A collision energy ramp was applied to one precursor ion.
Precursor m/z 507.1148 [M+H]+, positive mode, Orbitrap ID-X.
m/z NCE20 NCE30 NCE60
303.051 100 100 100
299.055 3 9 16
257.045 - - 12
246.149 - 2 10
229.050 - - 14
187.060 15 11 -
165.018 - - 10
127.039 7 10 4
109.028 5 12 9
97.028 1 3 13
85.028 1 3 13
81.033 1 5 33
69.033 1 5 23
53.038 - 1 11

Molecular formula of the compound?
C23H22O13
NP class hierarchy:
Shikimates and Phenylpropanoids; Flavonoids; Flavonols
SMILES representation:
CC(=O)OCC1OC(Oc2c(-c3ccc(O)c(O)c3)oc3cc(O)cc(O)c3c2=O)C(O)C(O)C1O
